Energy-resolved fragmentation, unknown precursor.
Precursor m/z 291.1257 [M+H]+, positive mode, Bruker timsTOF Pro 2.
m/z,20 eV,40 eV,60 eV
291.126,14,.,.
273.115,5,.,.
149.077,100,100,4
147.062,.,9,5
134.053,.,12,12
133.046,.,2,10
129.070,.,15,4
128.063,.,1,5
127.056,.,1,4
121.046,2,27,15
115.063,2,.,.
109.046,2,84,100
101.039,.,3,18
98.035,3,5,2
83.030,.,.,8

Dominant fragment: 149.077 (C10H10F+) at low energy, 109.046 (C7H6F+) at high energy.
FORMULA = C14H15FN4O2
SMILES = O=C(NCc1n[nH]c(=O)[nH]1)C1(c2cccc(F)c2)CCC1
